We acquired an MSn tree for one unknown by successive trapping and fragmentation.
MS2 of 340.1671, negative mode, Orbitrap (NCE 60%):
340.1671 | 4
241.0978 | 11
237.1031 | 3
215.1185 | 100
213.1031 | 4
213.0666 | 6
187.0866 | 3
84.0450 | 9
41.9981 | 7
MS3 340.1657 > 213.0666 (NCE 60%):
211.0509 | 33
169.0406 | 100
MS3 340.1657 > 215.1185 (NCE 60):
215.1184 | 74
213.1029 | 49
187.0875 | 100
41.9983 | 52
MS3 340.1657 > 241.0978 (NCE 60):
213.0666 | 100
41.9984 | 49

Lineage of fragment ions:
C19H22N3O3- -(C7H13NO)-> C12H9N2O2-
C19H22N3O3- -(C6H7NO2)-> C13H15N2O-
C19H22N3O3- -(C5H9NO)-> C14H13N2O2-
{"adduct": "[M-H]-", "formula": "C19H23N3O3", "smiles": "Cc1oc2nc3c(c(NC(=O)CN4CCCC4=O)c2c1C)CCCC3", "name": "Coluracetam"}
